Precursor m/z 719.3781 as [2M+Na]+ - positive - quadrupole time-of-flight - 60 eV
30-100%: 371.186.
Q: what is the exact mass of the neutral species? 348.1950. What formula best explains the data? C21H24N4O.
